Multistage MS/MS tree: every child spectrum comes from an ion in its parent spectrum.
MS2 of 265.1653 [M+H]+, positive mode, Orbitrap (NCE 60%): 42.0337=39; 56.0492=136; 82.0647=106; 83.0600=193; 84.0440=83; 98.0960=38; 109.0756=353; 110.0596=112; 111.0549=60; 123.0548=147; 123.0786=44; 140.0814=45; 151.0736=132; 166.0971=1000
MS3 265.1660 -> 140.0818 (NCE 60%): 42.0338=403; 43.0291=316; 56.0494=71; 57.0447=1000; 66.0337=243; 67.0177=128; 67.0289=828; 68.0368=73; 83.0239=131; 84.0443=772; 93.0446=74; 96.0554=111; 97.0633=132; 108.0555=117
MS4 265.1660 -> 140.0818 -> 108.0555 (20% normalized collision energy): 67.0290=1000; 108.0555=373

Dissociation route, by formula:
C13H21N4O2+ -(C7H11NO)-> C6H10N3O+ -(CH4O)-> C5H6N3+
Formula	C13H20N4O2
Smiles	CCCC1C(=O)NCCN1c1nc(C)cc(OC)n1
